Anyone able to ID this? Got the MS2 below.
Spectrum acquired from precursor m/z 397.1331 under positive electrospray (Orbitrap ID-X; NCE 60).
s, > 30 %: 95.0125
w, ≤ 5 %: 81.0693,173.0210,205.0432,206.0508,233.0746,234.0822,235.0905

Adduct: [M+H]+. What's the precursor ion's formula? C20H21N4O3S+. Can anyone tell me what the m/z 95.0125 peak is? C5H3O2+. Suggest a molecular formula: C20H20N4O3S. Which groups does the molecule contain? amide; benzene ring; furan; imidazole; thiazole. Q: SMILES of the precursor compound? CCOc1ccc2nc(N(CCCn3ccnc3)C(=O)c3ccco3)sc2c1.
